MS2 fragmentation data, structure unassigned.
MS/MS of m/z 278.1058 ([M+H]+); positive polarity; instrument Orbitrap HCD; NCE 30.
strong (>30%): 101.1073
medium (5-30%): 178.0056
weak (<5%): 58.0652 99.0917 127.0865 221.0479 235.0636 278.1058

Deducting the [M+H]+ adduct from the precursor gives 278.1058 - 1.0073 = 277.0985 Da.
Q: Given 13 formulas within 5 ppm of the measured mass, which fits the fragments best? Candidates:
C6H18Cl2FN7 +0.2 ppm, 97%
C7H15F4N5S +0.3 ppm, 98%
C9H13F2N5O3 -0.4 ppm, 100%
C14H16ClN3O +1.2 ppm, 100%
C13H16N3O2P +1.8 ppm, 100%
In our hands C14H16ClN3O and C9H13F2N5O3 covered the product ions equally; we went with C14H16ClN3O (+1.2 ppm, RDBE 8).
Key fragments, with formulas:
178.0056 C9H5ClNO+, loss of C5H12N2
127.0865 C6H11N2O+, loss of C8H6ClN
101.1073 C5H13N2+, loss of C9H4ClNO
Give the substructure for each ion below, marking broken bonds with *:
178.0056 *C(=O)c1cc2cc(Cl)ccc2[nH]1
127.0865 *C(=O)N1CCN(C)CC1
101.1073 *N1CCN(C)CC1
How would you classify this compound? Organoheterocyclic compounds > Indoles and derivatives > Indolecarboxylic acids and derivatives
With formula C14H16ClN3O, the structure that explains the spectrum is CN1CCN(C(=O)c2cc3cc(Cl)ccc3[nH]2)CC1.
